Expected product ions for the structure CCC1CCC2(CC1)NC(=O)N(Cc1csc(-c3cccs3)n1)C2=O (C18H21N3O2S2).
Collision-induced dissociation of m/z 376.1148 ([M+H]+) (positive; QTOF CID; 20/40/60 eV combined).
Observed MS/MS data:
minor, <5%: [109.101 [C8H13+]; 152.983]
moderate, 5-30%: [70.995; 110.006; 126.128 [C8H16N+]; 181.991]
major, >30%: [179.994 [C8H6NS2+]; 376.115 [C18H22N3O2S2+]]
